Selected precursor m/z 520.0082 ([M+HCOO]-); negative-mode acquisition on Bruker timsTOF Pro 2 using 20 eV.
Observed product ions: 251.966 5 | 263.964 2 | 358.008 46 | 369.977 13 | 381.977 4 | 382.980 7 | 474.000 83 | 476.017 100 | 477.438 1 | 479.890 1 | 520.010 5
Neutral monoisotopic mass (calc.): 475.0089. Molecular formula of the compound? C21H18BrNO5S. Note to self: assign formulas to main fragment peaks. 476.017 C21H19BrNO5S-; 474.000 C21H17BrNO5S-; 358.008 C17H13BrNO3-. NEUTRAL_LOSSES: CH2O2 (formic acid from the adduct) to 474.000. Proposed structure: O=C(c1cc2ccccc2oc1=O)N(Cc1cccc(Br)c1)C1CCS(=O)(=O)C1. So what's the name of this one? N-[(3-bromophenyl)methyl]-N-(1,1-dioxo-1lambda6-thiolan-3-yl)-2-oxo-2H-chromene-3-carboxamide.
